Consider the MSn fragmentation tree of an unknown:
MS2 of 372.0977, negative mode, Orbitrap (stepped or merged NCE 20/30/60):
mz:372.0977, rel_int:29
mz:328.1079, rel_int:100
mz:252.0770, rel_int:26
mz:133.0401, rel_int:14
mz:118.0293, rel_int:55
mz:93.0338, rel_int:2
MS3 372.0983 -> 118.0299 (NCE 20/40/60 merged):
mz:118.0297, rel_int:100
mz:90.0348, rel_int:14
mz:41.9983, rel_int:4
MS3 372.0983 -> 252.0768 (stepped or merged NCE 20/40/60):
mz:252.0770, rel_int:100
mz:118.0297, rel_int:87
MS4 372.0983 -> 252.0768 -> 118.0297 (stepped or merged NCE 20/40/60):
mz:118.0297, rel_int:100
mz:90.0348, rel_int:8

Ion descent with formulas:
C21H14N3O4- -(C7H4O2)-> C14H10N3O2-
Adduct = [M-H]-
Formula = C21H15N3O4
Class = Triazoles
Smiles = O=C(O)c1ccc(-n2nc(-c3ccccc3O)nc2-c2ccccc2O)cc1
Name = Deferasirox
